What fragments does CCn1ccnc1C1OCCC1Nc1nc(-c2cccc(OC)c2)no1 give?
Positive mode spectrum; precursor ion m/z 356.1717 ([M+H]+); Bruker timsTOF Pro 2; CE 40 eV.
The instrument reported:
Dominant, >30%: 190.0982 208.1090 178.0981 175.0510 162.0668
Intermediate, 5-30%: 165.1030 107.0499 149.0719 188.0827 137.0717 137.1082 164.1190 109.0769 177.0906 152.1192 164.0827 136.0876 150.0674
Collision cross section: 185.1
